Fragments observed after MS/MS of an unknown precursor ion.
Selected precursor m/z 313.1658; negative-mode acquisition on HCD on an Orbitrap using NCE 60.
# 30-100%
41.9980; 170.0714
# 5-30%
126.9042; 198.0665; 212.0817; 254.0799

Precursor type [M-H]-; M(neutral) = 313.1658 + 1.0073 = 314.1731 Da.
18 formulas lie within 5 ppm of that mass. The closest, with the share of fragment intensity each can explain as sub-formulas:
C10H19FN10O +1.1 ppm, 63%
C9H26N6O4S -1.7 ppm, 94%
C17H22N4O2 -3.8 ppm, 94%
C8H24FN8O2P -4.2 ppm, 88%
C9H24ClFN8O -4.7 ppm, 70%
Equal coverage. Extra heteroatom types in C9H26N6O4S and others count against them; C17H22N4O2 stands (-3.8 ppm, RDBE 9).
Given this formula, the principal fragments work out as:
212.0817 C12H10N3O-, loss of C5H11NO
198.0665 C11H8N3O-, loss of C6H13NO
170.0714 C10H8N3-, loss of C7H13NO2
41.9980 CNO-, loss of C16H21N3O; cyanate
Substructures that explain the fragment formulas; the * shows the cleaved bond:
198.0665 *C(=O)c1cccc(Nc2ncccn2)c1
170.0714 *c1cccc(Nc2ncccn2)c1
The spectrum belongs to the C17H22N4O2 compound CCC(C)C(CO)NC(=O)c1cccc(Nc2ncccn2)c1.
Note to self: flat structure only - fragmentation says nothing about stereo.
